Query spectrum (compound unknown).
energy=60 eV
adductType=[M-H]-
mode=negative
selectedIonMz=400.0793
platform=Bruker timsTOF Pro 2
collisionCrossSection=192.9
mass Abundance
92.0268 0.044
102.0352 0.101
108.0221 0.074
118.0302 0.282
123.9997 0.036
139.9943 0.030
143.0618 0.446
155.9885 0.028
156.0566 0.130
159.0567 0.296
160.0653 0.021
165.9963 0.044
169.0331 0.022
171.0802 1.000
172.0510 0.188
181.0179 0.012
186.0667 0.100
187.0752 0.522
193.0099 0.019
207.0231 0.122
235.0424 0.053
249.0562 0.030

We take [M-H]-, so the intact neutral weighs 400.0793 + 1.0073 = 401.0866 Da.
184 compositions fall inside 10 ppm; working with C19H19N3O3S2 (-0.5 ppm; RDBE 12).
Reading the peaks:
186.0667 C10H8N3O-, loss of C9H10O2S2
156.0566 C9H6N3-, loss of C10H12O3S2
118.0302 C7H4NO-, loss of C12H14N2O2S2
102.0352 C7H4N-, loss of C12H14N2O3S2
92.0268 C4H2N3-, loss of C15H16O3S2
Cleavage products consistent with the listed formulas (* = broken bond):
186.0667 *c1ccccc1C(=O)Nc1cnn(*)c1
118.0302 *NC(=O)c1ccccc1*
All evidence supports C19H19N3O3S2 with the connectivity CCS(=O)(=O)c1ccc(Sc2ccccc2C(=O)Nc2cnn(C)c2)cc1.
